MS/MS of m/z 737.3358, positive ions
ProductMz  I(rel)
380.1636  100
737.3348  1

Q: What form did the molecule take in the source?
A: [2M+Na]+
Q: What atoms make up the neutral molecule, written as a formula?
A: C24H23NO2
Q: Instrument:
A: Bruker timsTOF Pro 2
Q: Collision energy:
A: 20 eV
Q: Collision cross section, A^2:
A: 264.0
